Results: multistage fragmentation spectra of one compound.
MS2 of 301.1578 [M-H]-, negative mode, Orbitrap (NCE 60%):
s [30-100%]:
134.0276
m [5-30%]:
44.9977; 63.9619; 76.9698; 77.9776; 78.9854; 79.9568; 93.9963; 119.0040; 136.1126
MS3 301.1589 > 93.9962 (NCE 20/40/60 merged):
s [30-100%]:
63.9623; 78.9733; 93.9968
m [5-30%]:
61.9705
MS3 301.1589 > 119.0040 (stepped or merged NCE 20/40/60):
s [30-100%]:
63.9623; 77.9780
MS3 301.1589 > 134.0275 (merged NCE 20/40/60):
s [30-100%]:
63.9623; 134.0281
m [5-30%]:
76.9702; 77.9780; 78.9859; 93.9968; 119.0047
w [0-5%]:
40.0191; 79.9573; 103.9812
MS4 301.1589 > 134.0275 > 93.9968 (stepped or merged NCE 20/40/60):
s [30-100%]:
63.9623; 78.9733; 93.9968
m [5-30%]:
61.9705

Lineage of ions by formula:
C14H25N2O3S- -(C13H21NO)-> CH4NO2S-
C14H25N2O3S- -(C11H20NO)-> C3H5NO2S-
C14H25N2O3S- -(C10H17NO)-> C4H8NO2S- -(C3H4)-> CH4NO2S-
Which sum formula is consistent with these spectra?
C14H26N2O3S
Connectivity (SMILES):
CC(C)(NS(C)(=O)=O)C(=O)N1CCC2(CCCC2)CC1
